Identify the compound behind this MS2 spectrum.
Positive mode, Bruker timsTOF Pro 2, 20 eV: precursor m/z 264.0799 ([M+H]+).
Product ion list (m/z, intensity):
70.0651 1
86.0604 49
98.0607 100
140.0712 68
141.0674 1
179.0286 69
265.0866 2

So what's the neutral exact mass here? 263.0728
Annotated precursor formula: C12H14N3O2S+
Which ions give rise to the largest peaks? 179.0286 C8H7N2OS+; 98.0607 C5H8NO+; 86.0604 C4H8NO+
Determine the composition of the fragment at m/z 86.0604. C4H8NO+
Going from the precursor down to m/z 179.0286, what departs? C4H7NO
MolecularFormula: C12H13N3O2S
rdbe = 8
Which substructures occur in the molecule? lactam, thiophene
Assigned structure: c1sccc1-c1noc(CCN2CCCC2=O)n1
Identified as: 1-{2-[3-(thiophen-3-yl)-1,2,4-oxadiazol-5-yl]ethyl}pyrrolidin-2-one
